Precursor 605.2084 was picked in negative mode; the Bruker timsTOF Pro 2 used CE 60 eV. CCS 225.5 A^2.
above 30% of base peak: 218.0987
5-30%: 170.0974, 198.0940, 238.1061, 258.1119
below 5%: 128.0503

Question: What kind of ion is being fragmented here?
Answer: [2M-H]-
Question: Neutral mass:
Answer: 303.1082
Question: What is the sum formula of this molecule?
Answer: C14H16F3NO3
Question: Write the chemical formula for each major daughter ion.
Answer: 218.0987 C13H13FNO-; 170.0974 C12H12N-
Question: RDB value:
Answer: 6
Question: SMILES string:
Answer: CC(C)(CC(F)(F)F)C(=O)Nc1cccc(CC(=O)O)c1
